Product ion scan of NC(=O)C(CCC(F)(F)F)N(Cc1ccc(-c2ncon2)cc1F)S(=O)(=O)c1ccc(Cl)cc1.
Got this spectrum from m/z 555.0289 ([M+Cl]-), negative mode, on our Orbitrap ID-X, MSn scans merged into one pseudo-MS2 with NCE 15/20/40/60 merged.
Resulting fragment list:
{mz 111.001 | abundance 100; mz 174.962 | abundance 99; mz 555.031 | abundance 13; mz 126.995 | abundance 6; mz 63.962 | abundance 3}
